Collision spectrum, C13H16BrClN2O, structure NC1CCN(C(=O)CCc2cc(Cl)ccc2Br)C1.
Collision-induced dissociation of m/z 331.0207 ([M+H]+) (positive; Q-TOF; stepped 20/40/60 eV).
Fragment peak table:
m/z  INTENSITY %  assignment
70.0660  6  C4H8N+
87.0914  28  C4H11N2+
102.0463  8  C8H6+
103.0541  2  C8H7+
138.0237  39  C8H7Cl+
202.9261  2  C7H5BrCl+
216.9427  32  C8H7BrCl+
331.0206  100  C13H17BrClN2O+
Ion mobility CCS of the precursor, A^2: 160.5
